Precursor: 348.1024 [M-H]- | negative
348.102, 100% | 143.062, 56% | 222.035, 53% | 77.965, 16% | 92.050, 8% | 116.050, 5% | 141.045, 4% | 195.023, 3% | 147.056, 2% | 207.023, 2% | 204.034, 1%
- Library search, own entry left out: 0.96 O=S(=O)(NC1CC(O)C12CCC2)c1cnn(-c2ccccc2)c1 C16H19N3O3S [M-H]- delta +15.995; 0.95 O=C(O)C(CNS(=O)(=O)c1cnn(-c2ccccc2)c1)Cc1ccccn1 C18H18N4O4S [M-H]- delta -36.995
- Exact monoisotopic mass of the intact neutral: 349.1096
- Candidate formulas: C16H19N3O4S (+0.1 ppm), C15H17FN5O2P (-2.0 ppm), C17H20FN3S2 (+4.0 ppm), C18H20ClNO4 (+4.6 ppm); 84 CHNOPSFCl formulas within 10 ppm
- Identify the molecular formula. C16H19N3O4S
- The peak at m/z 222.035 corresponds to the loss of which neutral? C7H10O2
- Notes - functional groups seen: carboxylic acid, sulfonamide, benzene ring, pyrazole
- What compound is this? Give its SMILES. CC1(C(=O)O)CCCC1NS(=O)(=O)c1cnn(-c2ccccc2)c1
- Best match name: 1-methyl-2-(1-phenyl-1H-pyrazole-4-sulfonamido)cyclopentane-1-carboxylic acid
- Instrument: Bruker timsTOF Pro 2
- Energy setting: stepped 20/40/60 eV
- Collision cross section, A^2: 176.7
